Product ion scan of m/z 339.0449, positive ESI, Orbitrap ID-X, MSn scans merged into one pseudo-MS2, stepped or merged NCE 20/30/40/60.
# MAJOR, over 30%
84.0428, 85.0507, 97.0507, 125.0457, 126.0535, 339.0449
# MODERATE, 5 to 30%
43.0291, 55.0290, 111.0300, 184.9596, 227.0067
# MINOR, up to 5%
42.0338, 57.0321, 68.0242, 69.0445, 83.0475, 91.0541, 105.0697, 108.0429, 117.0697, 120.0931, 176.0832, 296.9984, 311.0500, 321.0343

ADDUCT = [M+H]+
FORMULA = C13H15BrN4O2
SMILES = CC(C)c1ccc(OCC(=O)Nc2ncn[nH]2)c(Br)c1
NAME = 2-(2-bromo-4-propan-2-ylphenoxy)-N-(1H-1,2,4-triazol-5-yl)acetamide
